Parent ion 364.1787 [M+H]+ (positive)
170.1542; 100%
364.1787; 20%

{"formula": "C19H26ClN3O2", "precursor_ion": "C19H27ClN3O2+", "rdbe": "8", "smiles": "CC(C)C1(CO)CCCN(CCc2nc(-c3cccc(Cl)c3)no2)C1", "instrument": "Orbitrap ID-X", "collision_energy": "20% (normalized)"}
